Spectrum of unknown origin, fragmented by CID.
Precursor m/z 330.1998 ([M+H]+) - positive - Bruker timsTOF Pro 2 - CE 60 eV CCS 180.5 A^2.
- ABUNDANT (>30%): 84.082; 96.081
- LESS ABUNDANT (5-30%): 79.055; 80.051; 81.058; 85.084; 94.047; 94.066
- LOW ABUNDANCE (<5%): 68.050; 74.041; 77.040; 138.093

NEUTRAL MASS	329.1915
PRECURSOR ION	C16H26F2N3O2+
FRAGMENTS	96.081 C6H10N+, 94.047 C3H6F2N+, 84.082 C5H10N+, 81.058 C5H7N+, 74.041 C3H5FN+, 68.050 C4H6N+
DIAGNOSTIC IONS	84.082 = tetrahydropyridinium (piperidine type)
FORMULA	C16H25F2N3O2
RDBE	5
GROUPS	amide, tertiary amine, piperidine
SMILES	CC(C)(C)c1cnc(CN2CCCCC2C(=O)NCC(F)F)o1
